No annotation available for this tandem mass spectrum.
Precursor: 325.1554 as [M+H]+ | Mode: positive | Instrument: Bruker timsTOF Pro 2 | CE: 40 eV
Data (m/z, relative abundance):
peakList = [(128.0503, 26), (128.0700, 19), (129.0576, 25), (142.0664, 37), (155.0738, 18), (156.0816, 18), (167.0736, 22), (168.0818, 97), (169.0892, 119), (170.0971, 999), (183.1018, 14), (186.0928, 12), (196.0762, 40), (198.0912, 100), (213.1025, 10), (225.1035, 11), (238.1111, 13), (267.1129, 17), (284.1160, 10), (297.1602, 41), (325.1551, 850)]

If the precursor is [M+H]+, then M = 325.1554 - 1.0073 = 324.1481 Da.
42 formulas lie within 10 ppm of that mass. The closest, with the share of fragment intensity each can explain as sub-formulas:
C19H20N2O3 +2.3 ppm, 100%
C13H21N6O2P +5.4 ppm, 98%
C12H17FN8O2 +7.0 ppm, 100%
Coverage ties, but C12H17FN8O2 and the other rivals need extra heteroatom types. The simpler C19H20N2O3 is right (+2.3 ppm; RDBE 11).
Diagnostic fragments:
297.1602 C18H21N2O2+, loss of carbon monoxide (CO)
198.0912 C13H12NO+, loss of C6H9NO2
196.0762 C13H10NO+, loss of C6H11NO2
170.0971 C12H12N+, loss of C7H9NO3
169.0892 C12H11N+, loss of C7H10NO3
168.0818 C12H10N+, loss of C7H11NO3
142.0664 C10H8N+, loss of C9H13NO3
Annotation: c12ccccc1nc(C1CC1)cc2C(=O)N1CCCC(C(=O)O)C1, C19H20N2O3
